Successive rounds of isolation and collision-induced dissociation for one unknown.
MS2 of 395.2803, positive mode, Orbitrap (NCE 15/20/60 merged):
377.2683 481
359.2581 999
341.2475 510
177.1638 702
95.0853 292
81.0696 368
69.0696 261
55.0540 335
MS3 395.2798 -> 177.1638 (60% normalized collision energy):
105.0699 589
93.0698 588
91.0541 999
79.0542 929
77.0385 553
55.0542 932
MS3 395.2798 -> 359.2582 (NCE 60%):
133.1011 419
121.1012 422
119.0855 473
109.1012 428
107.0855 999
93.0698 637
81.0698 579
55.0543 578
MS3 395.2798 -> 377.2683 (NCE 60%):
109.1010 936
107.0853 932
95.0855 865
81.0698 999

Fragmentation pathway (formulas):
C23H39O5+ -(C10H18O5)-> C13H21+
C23H39O5+ -(H4O2)-> C23H35O3+
C23H39O5+ -(H2O)-> C23H37O4+
Question: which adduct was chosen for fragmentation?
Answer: [M+H-H2O]+
Question: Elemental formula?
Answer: C23H40O6
Question: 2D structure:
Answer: CC(=CC(C)CC(CO)CC(C)CC(C)C(C)O)C=C(CC(C)C(=O)O)C(=O)O
